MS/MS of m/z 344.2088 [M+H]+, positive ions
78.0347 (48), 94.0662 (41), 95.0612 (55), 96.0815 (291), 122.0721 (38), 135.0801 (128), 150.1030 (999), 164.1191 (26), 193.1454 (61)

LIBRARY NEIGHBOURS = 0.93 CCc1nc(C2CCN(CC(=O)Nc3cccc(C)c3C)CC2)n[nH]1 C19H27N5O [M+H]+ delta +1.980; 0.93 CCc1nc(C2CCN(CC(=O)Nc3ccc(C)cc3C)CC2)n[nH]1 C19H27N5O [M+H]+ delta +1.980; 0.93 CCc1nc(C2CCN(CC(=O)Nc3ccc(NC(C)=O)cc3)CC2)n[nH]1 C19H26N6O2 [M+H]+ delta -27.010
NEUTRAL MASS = 343.2008
CANDIDATE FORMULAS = C18H25N5O2 (+2.0 ppm), C13H26ClN9 (+4.5 ppm), C14H31ClFN3O3 (-6.6 ppm), C18H30FNO2S (+9.9 ppm); 29 CHNOPSFCl formulas within 10 ppm
FORMULA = C18H25N5O2
PRECURSOR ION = C18H26N5O2+
SMILES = CCc1nc(C2CCN(CC(=O)Nc3ccc(OC)cc3)CC2)n[nH]1
INSTRUMENT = Bruker timsTOF Pro 2
COLLISION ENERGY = 60 eV
CCS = 189.0
